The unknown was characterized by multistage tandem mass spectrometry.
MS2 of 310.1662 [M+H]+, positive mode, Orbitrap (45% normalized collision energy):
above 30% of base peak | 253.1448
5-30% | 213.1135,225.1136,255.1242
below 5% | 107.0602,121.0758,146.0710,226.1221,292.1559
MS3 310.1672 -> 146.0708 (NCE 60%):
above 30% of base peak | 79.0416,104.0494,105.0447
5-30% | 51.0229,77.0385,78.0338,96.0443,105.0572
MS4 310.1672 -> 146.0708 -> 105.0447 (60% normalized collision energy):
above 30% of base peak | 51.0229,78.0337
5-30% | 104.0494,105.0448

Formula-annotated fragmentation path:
C17H20N5O+ -(C9H12N2O)-> C8H8N3+ -(C2H3N)-> C6H5N2+
Identify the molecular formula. C17H19N5O
Deduced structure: CC1=NOC(CNc2nc(-c3cccnc3)nc3c2CCC3)C1
